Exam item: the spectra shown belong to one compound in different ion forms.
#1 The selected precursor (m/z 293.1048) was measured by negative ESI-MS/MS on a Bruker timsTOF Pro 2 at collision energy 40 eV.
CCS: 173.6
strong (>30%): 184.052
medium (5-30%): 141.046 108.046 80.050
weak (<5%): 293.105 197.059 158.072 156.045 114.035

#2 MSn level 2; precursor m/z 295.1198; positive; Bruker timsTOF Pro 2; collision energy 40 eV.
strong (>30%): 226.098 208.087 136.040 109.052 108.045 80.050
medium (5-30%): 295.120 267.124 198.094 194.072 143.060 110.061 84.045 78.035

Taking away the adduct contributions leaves 294.1121 from 293.1048 as [M-H]-; 294.1125 from 295.1198 as [M+H]+.
Identify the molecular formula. C16H14N4O2. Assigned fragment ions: from the [M+H]+ precursor, 267.124 C15H15N4O+; 143.060 C9H7N2+; 136.040 C7H6NO2+; 108.045 C6H6NO+; 80.050 C5H6N+. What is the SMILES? Cn1ccc(C(=O)Nc2cccc(-c3ccn[nH]3)c2)cc1=O.
